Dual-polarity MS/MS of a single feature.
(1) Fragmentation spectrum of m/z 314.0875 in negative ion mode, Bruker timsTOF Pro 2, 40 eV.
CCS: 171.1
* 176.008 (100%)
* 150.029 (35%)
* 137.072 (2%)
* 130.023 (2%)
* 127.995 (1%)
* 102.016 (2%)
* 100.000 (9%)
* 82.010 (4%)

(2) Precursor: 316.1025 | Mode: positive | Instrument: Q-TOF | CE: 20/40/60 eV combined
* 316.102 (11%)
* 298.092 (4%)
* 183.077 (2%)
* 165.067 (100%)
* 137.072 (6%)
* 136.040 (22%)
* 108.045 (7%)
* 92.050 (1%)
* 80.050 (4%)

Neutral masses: 315.0948 from 314.0875 as [M-H]-; 315.0952 from 316.1025 as [M+H]+.
Formula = C12H12F3N5O2
Fragments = from the [M-H]- precursor, 176.008 C5HF3N3O-, 150.029 C4H3F3N3-, 100.000 C4F2N-
Smiles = Cc1nn(C)c(=O)c(C(=O)Nc2cc(C(F)(F)F)n[nH]2)c1C
